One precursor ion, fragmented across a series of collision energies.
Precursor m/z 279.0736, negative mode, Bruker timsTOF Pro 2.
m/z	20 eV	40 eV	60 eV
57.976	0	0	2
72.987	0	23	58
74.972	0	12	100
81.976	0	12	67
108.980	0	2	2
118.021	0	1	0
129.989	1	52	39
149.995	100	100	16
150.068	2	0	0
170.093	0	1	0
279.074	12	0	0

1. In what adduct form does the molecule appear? [M-H]-
2. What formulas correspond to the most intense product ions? 149.995 C3H2F2N3S-, 129.989 C3HFN3S-
3. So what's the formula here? C9H14F2N4O2S
4. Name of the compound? 1-[5-(difluoromethyl)-1,3,4-thiadiazol-2-yl]-3-(2-hydroxy-3-methylbutyl)urea
5. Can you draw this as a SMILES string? CC(C)C(O)CNC(=O)Nc1nnc(C(F)F)s1
